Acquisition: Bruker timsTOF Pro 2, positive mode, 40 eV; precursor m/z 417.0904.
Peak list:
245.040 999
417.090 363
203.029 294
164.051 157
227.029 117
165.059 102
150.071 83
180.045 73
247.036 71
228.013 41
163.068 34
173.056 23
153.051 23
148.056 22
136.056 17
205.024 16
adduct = [M+H]+
formula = C18H16F4N2O3S
smiles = CC(NS(=O)(=O)c1cc2c(cc1F)NC(=O)CC2)c1ccccc1C(F)(F)F
name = 7-fluoro-2-oxo-N-{1-[2-(trifluoromethyl)phenyl]ethyl}-1,2,3,4-tetrahydroquinoline-6-sulfonamide
